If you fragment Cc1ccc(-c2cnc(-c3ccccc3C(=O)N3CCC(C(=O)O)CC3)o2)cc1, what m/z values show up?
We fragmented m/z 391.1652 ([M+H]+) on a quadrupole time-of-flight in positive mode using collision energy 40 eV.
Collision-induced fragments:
104.027 | 3 <C7H4O+>
105.035 | 7 <C7H5O+>
207.082 | 3
235.077 | 6
247.064 | 2 <C16H9NO2+>
262.088 | 100 <C17H12NO2+>
CCS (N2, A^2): 197.4
